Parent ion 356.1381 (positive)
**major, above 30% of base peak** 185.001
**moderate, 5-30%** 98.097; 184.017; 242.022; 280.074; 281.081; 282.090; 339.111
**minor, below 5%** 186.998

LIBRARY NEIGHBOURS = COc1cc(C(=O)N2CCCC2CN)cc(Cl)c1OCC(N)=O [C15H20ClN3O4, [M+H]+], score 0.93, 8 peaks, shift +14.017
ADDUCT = [M+H]+
NEUTRAL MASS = 355.1299
FORMULA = C16H22ClN3O4
FRAGMENTS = 282.090 C14H17ClNO3+, 242.022 C10H9ClNO4+, 185.001 C8H6ClO3+
SMILES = COc1cc(C(=O)N2CCCCC2CN)cc(Cl)c1OCC(N)=O
INSTRUMENT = Bruker timsTOF Pro 2
COLLISION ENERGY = 40 eV
CCS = 193.4
